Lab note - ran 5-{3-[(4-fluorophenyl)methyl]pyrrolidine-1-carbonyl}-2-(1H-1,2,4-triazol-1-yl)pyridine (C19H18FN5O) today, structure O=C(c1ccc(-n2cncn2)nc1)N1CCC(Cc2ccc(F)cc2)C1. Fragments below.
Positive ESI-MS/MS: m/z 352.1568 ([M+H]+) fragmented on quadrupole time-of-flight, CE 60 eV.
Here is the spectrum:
175.0622 (24)
163.0926 (15)
161.0766 (6)
148.0526 (41)
146.0426 (18)
135.0611 (27)
133.0419 (11)
120.0566 (7)
119.0482 (6)
118.0406 (5)
109.0455 (100)
106.0295 (18)
95.0247 (12)
91.0298 (6)
78.0346 (27)
68.0138 (6)
Ion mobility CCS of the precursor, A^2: 191.5
